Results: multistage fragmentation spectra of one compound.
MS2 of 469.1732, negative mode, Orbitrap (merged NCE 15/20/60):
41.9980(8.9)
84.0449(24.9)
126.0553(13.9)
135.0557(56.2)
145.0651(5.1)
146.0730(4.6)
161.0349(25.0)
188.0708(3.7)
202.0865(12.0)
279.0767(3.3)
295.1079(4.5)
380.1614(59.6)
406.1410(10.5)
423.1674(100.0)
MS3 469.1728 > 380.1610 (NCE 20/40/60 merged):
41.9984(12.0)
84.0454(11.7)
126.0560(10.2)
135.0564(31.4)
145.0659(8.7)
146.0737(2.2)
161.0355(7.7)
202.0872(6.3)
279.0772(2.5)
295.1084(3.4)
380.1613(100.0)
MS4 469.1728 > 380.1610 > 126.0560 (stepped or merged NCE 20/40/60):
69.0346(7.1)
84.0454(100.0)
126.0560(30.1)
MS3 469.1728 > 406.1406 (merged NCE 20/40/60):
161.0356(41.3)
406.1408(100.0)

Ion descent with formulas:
C23H25N4O7- -(C2H3NO3)-> C21H22N3O4- -(C15H14N2O2)-> C6H8NO2-
C23H25N4O7- -(CH5NO2)-> C22H20N3O5-
By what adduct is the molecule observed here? [M+HCOO]-. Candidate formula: C22H24N4O5. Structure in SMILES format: COc1ccc(C2C(C(=O)Nc3cccc(C(=O)NC(N)=O)c3)CCC(=O)N2C)cc1.
